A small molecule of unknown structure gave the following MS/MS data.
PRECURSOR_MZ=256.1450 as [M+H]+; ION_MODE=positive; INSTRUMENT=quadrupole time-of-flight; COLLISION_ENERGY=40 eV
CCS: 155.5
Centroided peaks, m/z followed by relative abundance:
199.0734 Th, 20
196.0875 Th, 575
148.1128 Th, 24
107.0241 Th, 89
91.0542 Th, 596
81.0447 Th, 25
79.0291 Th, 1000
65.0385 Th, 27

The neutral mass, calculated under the [M+H]+ assumption, is 256.1450 - 1.0073 = 255.1377 Da.
My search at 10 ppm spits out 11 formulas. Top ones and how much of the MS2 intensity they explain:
C15H17N3O +2.2 ppm, 100%
C13H22NO2P -4.3 ppm, 99%
C14H22ClNO -5.0 ppm, 98%
C8H14FN9 +8.2 ppm, 100%
Explained-intensity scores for C15H17N3O and C8H14FN9 are indistinguishable; the molecular formula is C15H17N3O (+2.2 ppm, RDBE 9).
Assign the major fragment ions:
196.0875 C12H10N3+, loss of C3H8O
107.0241 C5H3N2O+, loss of C10H15N
91.0542 C7H7+, loss of C8H11N3O
79.0291 C4H3N2+, loss of C11H15NO
Candidate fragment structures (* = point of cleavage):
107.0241 *C(=O)c1cnccn1
91.0542 *c1ccccc1C
79.0291 *c1cnccn1
Conclusion: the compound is Cc1ccccc1N(C(=O)c1cnccn1)C(C)C, formula C15H17N3O.
